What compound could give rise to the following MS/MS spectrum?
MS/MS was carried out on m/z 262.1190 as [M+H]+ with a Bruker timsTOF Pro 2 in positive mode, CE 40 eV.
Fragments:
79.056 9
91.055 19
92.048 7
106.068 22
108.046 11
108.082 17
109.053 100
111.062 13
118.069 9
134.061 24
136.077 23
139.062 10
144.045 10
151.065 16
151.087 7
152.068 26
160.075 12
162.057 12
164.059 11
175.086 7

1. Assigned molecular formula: C13H15N3O3
2. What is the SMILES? CC(=O)Nc1ccc(OC(C)c2nc(C)no2)cc1
